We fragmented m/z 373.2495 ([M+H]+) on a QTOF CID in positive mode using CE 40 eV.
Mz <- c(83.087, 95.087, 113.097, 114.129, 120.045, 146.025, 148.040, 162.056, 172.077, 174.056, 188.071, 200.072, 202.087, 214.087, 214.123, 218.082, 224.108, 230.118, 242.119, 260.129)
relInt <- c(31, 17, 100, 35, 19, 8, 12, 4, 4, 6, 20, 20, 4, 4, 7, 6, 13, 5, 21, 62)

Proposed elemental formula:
C22H32N2O3
Candidate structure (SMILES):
CC(C)C1CCOC1C(=O)Nc1ccccc1C(=O)N(C)C1CCCCC1
